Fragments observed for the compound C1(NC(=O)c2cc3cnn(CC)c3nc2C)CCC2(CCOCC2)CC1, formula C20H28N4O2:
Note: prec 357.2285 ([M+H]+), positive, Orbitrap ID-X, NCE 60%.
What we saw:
67.0539   12%
105.0443   8%
132.0553   24%
134.0709   14%
160.0502   23%
160.0867   52%
188.0819   100%
190.0976   10%
